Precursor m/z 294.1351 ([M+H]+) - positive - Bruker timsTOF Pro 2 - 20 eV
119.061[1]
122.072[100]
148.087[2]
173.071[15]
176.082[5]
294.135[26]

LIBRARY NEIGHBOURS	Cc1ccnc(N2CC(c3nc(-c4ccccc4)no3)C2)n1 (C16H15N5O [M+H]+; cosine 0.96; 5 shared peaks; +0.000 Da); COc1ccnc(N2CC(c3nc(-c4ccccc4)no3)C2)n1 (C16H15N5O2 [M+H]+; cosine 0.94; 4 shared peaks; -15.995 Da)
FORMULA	C16H15N5O
FRAGMENTS	173.071 C10H9N2O+, 122.072 C6H8N3+
SMILES	Cc1cnc(N2CC(c3nc(-c4ccccc4)no3)C2)nc1
NAME	5-methyl-2-[3-(3-phenyl-1,2,4-oxadiazol-5-yl)azetidin-1-yl]pyrimidine
